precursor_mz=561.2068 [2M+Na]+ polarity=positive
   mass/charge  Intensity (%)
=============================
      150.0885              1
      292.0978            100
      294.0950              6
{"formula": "C13H19NO3S", "fragments": "292.0978 C13H19NNaO3S+", "smiles": "c1(C)ccsc1C(=O)NCC(CC)(CC)C(=O)O", "name": "2-ethyl-2-{[(3-methylthiophen-2-yl)formamido]methyl}butanoic acid", "instrument": "Bruker timsTOF Pro 2", "collision_energy": "40 eV", "ccs": "229.6"}
